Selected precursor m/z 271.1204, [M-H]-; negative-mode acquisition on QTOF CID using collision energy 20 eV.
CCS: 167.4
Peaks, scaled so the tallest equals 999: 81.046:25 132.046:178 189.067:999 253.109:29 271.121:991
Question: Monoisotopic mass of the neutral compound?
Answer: 272.1273
Question: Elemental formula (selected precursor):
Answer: C14H15N4O2-
Question: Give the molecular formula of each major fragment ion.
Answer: 189.067 C10H9N2O2-, 132.046 C8H6NO-
Question: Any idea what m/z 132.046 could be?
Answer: C8H6NO-
Question: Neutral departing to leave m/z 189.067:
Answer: C4H6N2
Question: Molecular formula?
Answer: C14H16N4O2
Question: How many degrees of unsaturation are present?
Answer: 9
Question: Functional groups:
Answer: amide, benzene ring, imidazole
Question: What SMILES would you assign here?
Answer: CNC(=O)c1ccc(C)c(NC(=O)c2cncn2C)c1
